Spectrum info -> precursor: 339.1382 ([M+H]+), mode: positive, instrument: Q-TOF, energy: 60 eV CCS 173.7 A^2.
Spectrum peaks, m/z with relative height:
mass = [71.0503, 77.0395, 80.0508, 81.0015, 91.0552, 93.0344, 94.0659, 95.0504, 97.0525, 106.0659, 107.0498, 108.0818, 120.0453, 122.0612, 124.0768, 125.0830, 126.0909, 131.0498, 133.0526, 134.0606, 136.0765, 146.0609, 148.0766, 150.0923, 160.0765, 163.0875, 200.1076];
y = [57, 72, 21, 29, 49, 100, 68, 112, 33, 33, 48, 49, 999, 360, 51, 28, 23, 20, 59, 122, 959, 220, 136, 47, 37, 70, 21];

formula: C16H22N2O4S
smiles: CS(=O)(=O)C1(C(=O)N2CCN(c3ccccc3O)CC2)CCC1
